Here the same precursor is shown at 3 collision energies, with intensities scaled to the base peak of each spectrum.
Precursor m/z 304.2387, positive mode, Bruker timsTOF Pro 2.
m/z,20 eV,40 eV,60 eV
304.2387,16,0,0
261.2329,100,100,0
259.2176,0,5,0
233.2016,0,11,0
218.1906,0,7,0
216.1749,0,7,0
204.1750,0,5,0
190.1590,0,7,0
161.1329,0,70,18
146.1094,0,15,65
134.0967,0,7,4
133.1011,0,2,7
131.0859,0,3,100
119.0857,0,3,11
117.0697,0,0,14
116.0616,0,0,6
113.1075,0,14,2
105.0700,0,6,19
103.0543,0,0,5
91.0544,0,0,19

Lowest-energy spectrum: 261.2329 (C17H29N2+) on top. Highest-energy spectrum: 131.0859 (C10H11+) on top.
1. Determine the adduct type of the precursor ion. [M+H]+
2. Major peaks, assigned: 261.2329 C17H29N2+; 233.2016 C15H25N2+; 161.1329 C12H17+; 146.1094 C11H14+; 131.0859 C10H11+; 119.0857 C9H11+; 117.0697 C9H9+; 113.1075 C6H13N2+
3. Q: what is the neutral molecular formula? C18H29N3O
4. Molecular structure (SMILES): CC(C)(C)c1ccc(CCN2CCCN(C(N)=O)CC2)cc1
